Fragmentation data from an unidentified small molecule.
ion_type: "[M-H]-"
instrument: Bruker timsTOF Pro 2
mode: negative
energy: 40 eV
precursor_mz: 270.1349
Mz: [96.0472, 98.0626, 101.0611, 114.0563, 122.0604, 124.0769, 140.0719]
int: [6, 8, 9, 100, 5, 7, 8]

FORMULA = C13H21NO5
SMILES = CC(OCC1CCCO1)C(=O)N1CCCC1C(=O)O
NAME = (2R)-1-{2-[(oxolan-2-yl)methoxy]propanoyl}pyrrolidine-2-carboxylic acid
